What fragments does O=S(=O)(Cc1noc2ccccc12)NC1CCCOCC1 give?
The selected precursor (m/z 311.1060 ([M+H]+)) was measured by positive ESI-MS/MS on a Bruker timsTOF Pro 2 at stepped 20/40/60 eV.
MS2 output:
high [over 30%]: 79.055 81.071 99.081 132.045 213.034 | mid [5 to 30%]: 77.040 104.050 225.034
CCS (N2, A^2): 164.7
